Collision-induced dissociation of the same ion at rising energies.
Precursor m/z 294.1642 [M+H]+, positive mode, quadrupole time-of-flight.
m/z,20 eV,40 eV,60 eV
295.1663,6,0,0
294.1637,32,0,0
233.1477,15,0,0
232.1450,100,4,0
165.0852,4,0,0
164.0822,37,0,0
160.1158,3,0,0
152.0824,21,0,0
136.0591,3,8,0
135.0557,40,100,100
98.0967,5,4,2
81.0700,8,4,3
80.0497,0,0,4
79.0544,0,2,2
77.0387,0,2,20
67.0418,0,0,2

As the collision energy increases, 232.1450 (C13H18N3O+) gives way to 135.0557 (C7H7N2O+) as the dominant ion.
- Write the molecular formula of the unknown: C15H23N3OS
- Molecular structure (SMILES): CCSC1CCCCN(C(=O)c2n[nH]c3c2CCC3)C1
- Name: 1-{1H,4H,5H,6H-cyclopenta[c]pyrazole-3-carbonyl}-3-(ethylsulfanyl)azepane
